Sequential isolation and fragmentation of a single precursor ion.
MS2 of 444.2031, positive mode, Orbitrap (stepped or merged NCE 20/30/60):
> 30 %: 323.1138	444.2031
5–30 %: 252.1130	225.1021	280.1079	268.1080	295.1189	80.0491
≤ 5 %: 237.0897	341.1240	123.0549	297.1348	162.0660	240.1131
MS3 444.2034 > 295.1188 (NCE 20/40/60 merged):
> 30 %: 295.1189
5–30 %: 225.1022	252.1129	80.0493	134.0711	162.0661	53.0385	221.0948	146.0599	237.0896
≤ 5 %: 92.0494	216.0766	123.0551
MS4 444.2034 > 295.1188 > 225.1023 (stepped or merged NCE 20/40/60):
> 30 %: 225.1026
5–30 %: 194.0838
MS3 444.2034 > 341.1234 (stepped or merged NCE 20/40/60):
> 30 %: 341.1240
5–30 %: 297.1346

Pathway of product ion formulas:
C25H26N5O3+ -(C9H11NO)-> C16H15N4O2+
1. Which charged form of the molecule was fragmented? [M+H]+
2. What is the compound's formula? C25H25N5O3
3. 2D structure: COc1ccc(-c2cc3nc4c(c(=O)n3[nH]2)CCN(C(=O)Nc2ccc(C)cc2C)C4)cc1
